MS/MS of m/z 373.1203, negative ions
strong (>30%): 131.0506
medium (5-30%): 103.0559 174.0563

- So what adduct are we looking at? [M-H]-
- Top-ranked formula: C22H18N2O4
- What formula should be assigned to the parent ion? C22H17N2O4-
- Interpreted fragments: 174.0563 C10H8NO2-; 131.0506 C9H7O-; 103.0559 C8H7-
- Output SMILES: O=C(NCc1ccc(NC(=O)c2ccco2)cc1)C1=Cc2ccccc2OC1
- Instrument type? Bruker timsTOF Pro 2
- Which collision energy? 40 eV
- Collision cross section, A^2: 206.1
